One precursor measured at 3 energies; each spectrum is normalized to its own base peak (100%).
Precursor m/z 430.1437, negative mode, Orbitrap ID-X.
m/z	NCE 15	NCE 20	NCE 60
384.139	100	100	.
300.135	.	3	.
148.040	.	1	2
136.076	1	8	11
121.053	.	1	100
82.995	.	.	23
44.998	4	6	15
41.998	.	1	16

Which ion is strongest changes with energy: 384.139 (C20H22N3O3S-) at the low end, 121.053 (C7H7NO-) at the high end.
- Which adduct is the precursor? [M+HCOO]-
- Formula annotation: C20H23N3O3S
- Please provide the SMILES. COc1ccc(C)cc1NC(=O)N1CC2CC(NC(=O)c3cccs3)C1C2
